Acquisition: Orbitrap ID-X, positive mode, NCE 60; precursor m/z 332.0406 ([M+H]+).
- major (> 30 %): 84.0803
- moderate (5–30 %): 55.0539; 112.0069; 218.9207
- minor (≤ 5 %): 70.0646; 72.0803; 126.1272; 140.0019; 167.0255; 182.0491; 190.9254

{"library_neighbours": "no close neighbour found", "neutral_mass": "331.0339", "formula": "C14H19BrClNO", "diagnostic_ions": "70.0646 = pyrrolinium (proline/pyrrolidine immonium)", "smiles": "Clc1cc(Br)ccc1OCCCCN1CCCC1"}
